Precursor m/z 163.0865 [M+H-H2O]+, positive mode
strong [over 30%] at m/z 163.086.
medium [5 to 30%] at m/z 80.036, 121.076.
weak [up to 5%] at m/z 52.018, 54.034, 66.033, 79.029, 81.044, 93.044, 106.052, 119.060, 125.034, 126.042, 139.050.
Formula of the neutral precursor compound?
C9H12N2O2
Parent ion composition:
C9H11N2O+
Calculate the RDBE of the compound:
5
Give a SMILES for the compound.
CC1CCCc2ncc(C(=O)O)n21
Which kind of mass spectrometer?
Orbitrap ID-X
CE:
merged NCE 20/60
